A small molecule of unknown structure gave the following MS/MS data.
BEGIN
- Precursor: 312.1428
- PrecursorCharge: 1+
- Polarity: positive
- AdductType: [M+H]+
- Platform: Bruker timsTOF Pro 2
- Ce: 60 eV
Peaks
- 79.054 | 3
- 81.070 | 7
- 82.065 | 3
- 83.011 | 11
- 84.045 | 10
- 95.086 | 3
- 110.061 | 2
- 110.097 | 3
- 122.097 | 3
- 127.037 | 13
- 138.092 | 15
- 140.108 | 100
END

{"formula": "C13H20F3NO4", "smiles": "FC(F)(F)COC(C)C(=O)N1CCCCC1CCC(=O)O"}
